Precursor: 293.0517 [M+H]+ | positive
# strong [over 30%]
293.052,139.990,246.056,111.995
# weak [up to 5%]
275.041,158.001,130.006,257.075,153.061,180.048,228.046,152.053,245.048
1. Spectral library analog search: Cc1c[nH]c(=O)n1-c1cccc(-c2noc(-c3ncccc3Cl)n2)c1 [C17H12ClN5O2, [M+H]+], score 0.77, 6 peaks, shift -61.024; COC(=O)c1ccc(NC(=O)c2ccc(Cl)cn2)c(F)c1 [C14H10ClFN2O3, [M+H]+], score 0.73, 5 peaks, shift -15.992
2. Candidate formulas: C14H13ClN2OS (+2.4 ppm), C20H5FN2 (+2.6 ppm), C8H15ClF2N2O3S (-5.4 ppm), C7H9F5N4OS (+9.2 ppm); 65 CHNOPSFCl formulas within 10 ppm
3. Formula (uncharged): C14H13ClN2OS
4. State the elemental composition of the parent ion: C14H14ClN2OS+
5. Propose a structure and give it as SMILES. CSc1cccc(N(C)C(=O)c2cc(Cl)ccn2)c1
6. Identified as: 4-chloro-N-methyl-N-[3-(methylsulfanyl)phenyl]pyridine-2-carboxamide
7. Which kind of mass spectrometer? Bruker timsTOF Pro 2
8. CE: 20 eV
9. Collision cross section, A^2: 163.5
